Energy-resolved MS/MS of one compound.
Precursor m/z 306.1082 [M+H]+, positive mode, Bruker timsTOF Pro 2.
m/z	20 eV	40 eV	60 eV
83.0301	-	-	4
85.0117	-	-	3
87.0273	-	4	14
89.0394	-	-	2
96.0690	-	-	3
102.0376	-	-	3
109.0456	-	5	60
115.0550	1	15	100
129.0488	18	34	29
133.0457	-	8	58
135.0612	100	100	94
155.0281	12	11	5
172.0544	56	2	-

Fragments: 172.0544 C6H10N3OS+, 155.0281 C6H7N2OS+, 135.0612 C9H8F+, 133.0457 C9H6F+, 109.0456 C7H6F+
Formula: C15H16FN3OS
Smiles: c1(NC(=O)NC2CCc3cc(F)ccc32)nc(C)c(C)s1
